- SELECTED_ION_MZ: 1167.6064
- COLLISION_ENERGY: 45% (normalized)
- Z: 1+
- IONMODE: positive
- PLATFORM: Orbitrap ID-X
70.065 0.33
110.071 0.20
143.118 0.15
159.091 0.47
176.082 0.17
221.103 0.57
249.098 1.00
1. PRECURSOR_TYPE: [M+H]+
2. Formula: C56H78N16O12
3. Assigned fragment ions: 249.098 C11H13N4O3+; 221.103 C10H13N4O2+; 159.091 C10H11N2+
4. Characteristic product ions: 159.091 = tryptophan immonium, 110.071 = histidine immonium, 70.065 = pyrrolinium (proline/pyrrolidine immonium)
5. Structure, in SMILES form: CCNC(=O)C1CCCN1C(=O)C(CCCN=C(N)N)NC(=O)C(CC(C)C)NC(=O)C(C)NC(=O)C(Cc1ccc(O)cc1)NC(=O)C(CO)NC(=O)C(Cc1c[nH]c2ccccc12)NC(=O)C(Cc1cnc[nH]1)NC(=O)C1CCC(=O)N1
6. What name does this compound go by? Alarelin
